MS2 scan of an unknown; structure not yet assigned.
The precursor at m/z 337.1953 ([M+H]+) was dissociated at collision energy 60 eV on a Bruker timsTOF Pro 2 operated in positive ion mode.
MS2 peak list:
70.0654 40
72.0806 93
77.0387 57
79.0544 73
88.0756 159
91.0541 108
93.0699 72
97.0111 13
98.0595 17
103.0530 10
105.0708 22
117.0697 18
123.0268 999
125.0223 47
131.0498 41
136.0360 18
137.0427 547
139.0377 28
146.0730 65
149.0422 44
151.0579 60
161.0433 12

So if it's [M+H]+, the molecule itself is 337.1953 - 1.0073 = 336.1880 Da.
Entry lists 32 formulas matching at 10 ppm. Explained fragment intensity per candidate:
C18H28N2O2S +2.6 ppm, 97%
C11H25FN8OS +7.2 ppm, 93%
C13H26F2N6S -8.2 ppm, 91%
C16H27F3N2S +9.9 ppm, 85%
Fragment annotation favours C18H28N2O2S, with a +2.6 ppm error and RDBE of 6.
Major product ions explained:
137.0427 C8H9S+, loss of C10H20N2O2
123.0268 C7H7S+, loss of C11H22N2O2
91.0541 C7H7+, loss of C11H22N2O2S
88.0756 C4H10NO+, loss of C14H19NOS
72.0806 C4H10N+, loss of C14H19NO2S
Substructures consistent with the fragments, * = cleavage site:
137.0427 *CSc1ccc(C)cc1
123.0268 *Sc1ccc(C)cc1
91.0541 *c1ccc(C)cc1
88.0756 *N1CCOCC1
Output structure Cc1ccc(SCCC(=O)NCC(C)(C)N2CCOCC2)cc1, formula C18H28N2O2S.
